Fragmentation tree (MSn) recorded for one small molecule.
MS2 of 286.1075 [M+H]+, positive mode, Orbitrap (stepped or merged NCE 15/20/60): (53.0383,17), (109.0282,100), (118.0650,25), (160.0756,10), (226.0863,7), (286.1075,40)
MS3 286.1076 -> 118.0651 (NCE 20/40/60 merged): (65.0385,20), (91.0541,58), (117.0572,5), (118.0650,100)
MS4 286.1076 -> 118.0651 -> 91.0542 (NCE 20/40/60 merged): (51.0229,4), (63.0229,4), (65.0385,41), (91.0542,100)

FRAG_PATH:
C16H16NO4+ -(C8H8O4)-> C8H8N+ -(CHN)-> C7H7+
FORMULA: C16H15NO4
SMILES: O=C(O)CC1CN(C(=O)c2ccc(C)o2)c2ccccc21
